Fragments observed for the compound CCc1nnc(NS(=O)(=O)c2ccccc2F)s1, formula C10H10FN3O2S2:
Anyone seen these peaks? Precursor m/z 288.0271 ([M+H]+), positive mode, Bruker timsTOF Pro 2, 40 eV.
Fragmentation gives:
idx Mass I(rel) label
1 70.053 71
2 73.011 43
3 74.016 49
4 75.023 105 C6H3+
5 83.030 33
6 95.030 999 C6H4F+
7 111.025 114
8 123.036 129
9 128.028 163
10 129.036 607
11 142.997 29 C6H4FOS+
12 158.992 177 C6H4FO2S+
CCS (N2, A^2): 156.7
